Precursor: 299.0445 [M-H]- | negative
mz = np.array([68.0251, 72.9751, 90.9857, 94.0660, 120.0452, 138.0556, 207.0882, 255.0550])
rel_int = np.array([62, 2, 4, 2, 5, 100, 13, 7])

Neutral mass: 300.0528. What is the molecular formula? C10H12N4O5S. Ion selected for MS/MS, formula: C10H11N4O5S-. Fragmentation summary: 207.0882 C9H11N4O2-, 138.0556 C7H8NO2-, 68.0251 C2H2N3-. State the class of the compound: Organic acids and derivatives > Carboxylic acids and derivatives > Amino acids, peptides, and analogues. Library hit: Tazobactam. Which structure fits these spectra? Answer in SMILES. CC1(Cn2ccnn2)C(C(=O)O)N2C(=O)CC2S1(=O)=O. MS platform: Orbitrap ID-X. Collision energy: 20% (normalized).
